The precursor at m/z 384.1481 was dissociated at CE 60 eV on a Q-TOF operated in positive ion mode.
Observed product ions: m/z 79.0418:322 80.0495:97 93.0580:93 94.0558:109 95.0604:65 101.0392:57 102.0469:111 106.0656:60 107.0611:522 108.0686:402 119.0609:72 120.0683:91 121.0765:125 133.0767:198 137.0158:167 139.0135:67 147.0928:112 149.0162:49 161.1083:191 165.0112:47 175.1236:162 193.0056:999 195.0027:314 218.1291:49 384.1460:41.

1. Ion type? [M+H]+
2. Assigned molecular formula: C21H22ClN3O2
3. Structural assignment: Cc1c(C(=O)NCC2CCN(c3ccncc3)CC2)oc2ccc(Cl)cc12
